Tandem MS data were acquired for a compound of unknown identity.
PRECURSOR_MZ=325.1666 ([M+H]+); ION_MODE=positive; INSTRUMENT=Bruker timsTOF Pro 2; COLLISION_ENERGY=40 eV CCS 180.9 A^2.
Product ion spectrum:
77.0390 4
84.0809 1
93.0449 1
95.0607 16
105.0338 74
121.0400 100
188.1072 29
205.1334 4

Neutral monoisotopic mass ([M+H]+): 325.1666 - 1.0073 = 324.1593 Da
Mass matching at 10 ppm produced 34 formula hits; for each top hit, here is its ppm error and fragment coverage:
C11H20N10S 0.0 ppm, 100%
C15H21FN4O3 -1.4 ppm, 100%
C18H20N4O2 +2.2 ppm, 100%
C13H21ClN8 +4.8 ppm, 100%
C13H18F2N8 -9.0 ppm, 100%
In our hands C18H20N4O2 and C11H20N10S covered the product ions equally; we went with C18H20N4O2 (+2.2 ppm, RDBE 11).
How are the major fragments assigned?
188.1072 C12H14NO+, loss of C6H7N3O
121.0400 C6H5N2O+, loss of C12H16N2O
105.0338 C7H5O+, loss of C11H16N4O; benzoyl
95.0607 C5H7N2+, loss of C13H14N2O2
77.0390 C6H5+, loss of C12H16N4O2; phenyl
Assigned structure O=C(Nc1ccncc1)NC1CCCN(C(=O)c2ccccc2)C1; molecular formula C18H20N4O2.
